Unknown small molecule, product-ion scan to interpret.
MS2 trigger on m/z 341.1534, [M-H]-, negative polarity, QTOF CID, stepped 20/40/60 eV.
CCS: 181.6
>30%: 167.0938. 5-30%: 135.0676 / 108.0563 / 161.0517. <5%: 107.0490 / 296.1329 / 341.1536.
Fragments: 167.0938 C7H11N4O-; 161.0517 C9H6FN2-; 135.0676 C6H7N4-; 108.0563 C5H6N3-
Formula: C17H19FN6O
Rdbe: 11
Smiles: C(c1c[nH]nc1-c1ccc(F)cc1)N1CC(OC)C(c2c[nH]nn2)C1
